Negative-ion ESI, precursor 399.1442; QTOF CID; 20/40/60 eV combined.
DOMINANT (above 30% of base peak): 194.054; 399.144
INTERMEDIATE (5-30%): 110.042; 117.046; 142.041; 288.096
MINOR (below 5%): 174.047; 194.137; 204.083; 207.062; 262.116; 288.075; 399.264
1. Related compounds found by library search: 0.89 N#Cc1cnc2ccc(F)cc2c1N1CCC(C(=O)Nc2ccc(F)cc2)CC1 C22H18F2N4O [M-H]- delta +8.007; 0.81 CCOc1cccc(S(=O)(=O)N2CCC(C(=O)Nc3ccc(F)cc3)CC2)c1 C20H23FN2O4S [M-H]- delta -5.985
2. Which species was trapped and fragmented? [M-H]-
3. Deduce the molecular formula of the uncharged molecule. C21H19F3N4O
4. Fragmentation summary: 288.096 C15H12F2N3O-; 194.054 C9H6F2N3-; 142.041 C8H4N3-
5. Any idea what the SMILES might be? O=C(Nc1ccc(F)cc1)C1CCN(c2nc(C(F)F)nc3ccccc23)CC1
